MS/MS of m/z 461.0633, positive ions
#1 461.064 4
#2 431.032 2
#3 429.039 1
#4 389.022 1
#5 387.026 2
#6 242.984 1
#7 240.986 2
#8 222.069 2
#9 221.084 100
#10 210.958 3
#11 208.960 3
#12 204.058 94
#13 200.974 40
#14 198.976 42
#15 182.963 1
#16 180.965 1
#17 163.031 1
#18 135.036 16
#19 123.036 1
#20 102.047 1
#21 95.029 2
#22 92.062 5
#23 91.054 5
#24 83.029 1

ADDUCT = [M+H]+
NEUTRAL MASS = 460.0546
FORMULA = C20H18BrFN4O3
GROUPS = ester; amide; methoxy; benzene ring; aryl fluoride; aryl bromide
SMILES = COC(=O)CC(NC(=O)c1nc(C)n(-c2ccc(F)cc2)n1)c1ccc(Br)cc1
INSTRUMENT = Bruker timsTOF Pro 2
COLLISION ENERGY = stepped 20/40/60 eV
CCS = 208.2
